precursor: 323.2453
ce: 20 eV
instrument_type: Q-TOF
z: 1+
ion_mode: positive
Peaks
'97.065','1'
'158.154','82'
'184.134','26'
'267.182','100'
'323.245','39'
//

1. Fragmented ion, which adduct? [M+H]+
2. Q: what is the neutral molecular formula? C17H30N4O2
3. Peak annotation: 267.182 C13H23N4O2+, 184.134 C10H18NO2+, 158.154 C9H20NO+
4. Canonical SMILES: CCCN(CC1CCCCO1)C(=O)Nc1cnn(C(C)(C)C)c1
5. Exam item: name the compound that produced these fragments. 3-(1-tert-butyl-1H-pyrazol-4-yl)-1-[(oxan-2-yl)methyl]-1-propylurea
